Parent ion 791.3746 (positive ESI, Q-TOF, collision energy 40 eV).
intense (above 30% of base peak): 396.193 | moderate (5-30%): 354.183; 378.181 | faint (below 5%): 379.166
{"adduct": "[2M+H]+", "formula": "C22H25N3O4", "smiles": "O=C1CC2CCC(CN1)N2C(=O)c1ccc2c(c1)C(=O)N(C1CCCCC1)C2=O"}
